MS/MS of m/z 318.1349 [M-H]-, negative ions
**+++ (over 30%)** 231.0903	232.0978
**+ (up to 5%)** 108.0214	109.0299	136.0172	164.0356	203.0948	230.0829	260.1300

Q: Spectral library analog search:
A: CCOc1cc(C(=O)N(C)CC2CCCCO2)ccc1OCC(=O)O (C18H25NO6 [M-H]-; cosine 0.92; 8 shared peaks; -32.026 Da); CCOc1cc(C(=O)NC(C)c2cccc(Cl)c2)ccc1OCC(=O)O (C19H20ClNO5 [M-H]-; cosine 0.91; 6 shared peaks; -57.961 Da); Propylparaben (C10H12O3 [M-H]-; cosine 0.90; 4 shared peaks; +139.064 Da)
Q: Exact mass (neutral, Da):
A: 319.1420
Q: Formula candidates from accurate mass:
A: C17H21NO5 (+0.6 ppm), C15H23F2NO2S (+1.3 ppm), C10H18FN7O4 (+5.5 ppm), C7H23Cl2N9O (+6.0 ppm), C9H22FN3O8 (+9.7 ppm); 36 CHNOPSFCl formulas within 10 ppm
Q: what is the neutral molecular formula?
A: C17H21NO5
Q: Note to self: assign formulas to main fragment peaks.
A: 260.1300 C15H18NO3-, 232.0978 C13H14NO3-, 231.0903 C13H13NO3-
Q: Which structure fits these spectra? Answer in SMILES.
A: C=C1CCN(C(=O)c2ccc(OCC(=O)O)c(OCC)c2)CC1
Q: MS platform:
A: Bruker timsTOF Pro 2
Q: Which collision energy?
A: 40 eV
Q: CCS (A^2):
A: 184.6
